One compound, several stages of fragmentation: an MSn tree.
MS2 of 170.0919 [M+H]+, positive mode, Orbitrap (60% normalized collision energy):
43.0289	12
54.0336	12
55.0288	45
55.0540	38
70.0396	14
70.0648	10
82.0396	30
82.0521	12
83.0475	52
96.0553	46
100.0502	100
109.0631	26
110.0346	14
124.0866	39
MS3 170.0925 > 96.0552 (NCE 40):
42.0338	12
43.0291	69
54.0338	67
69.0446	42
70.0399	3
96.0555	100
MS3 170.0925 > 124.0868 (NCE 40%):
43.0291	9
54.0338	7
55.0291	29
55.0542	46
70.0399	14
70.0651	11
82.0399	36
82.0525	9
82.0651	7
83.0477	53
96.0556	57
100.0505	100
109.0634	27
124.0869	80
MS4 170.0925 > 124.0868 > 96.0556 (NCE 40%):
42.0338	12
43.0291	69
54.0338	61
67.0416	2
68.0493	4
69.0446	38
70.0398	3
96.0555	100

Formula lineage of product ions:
C7H12N3O2+ -(C3H6O2)-> C4H6N3+
C7H12N3O2+ -(CH2O2)-> C6H10N3+ -(C2H4)-> C4H6N3+
{"formula": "C7H11N3O2", "smiles": "CC(C)C(C(=O)O)c1ncn[nH]1"}
